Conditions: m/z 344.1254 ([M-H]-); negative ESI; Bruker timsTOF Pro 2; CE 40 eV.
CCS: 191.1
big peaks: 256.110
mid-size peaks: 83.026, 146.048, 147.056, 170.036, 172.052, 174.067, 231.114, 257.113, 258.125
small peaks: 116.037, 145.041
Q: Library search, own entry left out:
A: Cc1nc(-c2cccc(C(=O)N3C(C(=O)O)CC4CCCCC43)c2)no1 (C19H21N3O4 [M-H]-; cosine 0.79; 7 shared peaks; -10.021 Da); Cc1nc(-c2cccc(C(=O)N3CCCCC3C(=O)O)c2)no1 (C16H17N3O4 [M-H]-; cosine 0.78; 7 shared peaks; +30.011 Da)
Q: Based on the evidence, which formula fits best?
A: C17H19N3O5
Q: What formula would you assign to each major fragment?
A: 258.125 C14H16N3O2-; 256.110 C14H14N3O2-; 172.052 C9H6N3O-; 147.056 C8H7N2O-; 83.026 C3H3N2O-
Q: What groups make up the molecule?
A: carboxylic acid; amide; benzene ring
Q: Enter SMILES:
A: Cc1nc(-c2cccc(C(=O)N(CC(=O)O)C3CCOCC3)c2)no1
Q: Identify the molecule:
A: 2-{1-[3-(5-methyl-1,2,4-oxadiazol-3-yl)phenyl]-N-(oxan-4-yl)formamido}acetic acid
